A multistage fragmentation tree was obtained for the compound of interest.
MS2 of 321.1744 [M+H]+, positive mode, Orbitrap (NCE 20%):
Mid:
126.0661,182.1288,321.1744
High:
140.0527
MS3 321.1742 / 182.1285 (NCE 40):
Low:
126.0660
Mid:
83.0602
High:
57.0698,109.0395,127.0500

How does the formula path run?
C16H25N4OS+, minus C7H9NS gives C9H16N3O+
{"formula": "C16H24N4OS", "name": "1-tert-butyl-5-methyl-N-[2-(4-methyl-1,3-thiazol-2-yl)propan-2-yl]-1H-pyrazole-3-carboxamide", "smiles": "Cc1csc(C(C)(C)NC(=O)c2cc(C)n(C(C)(C)C)n2)n1"}
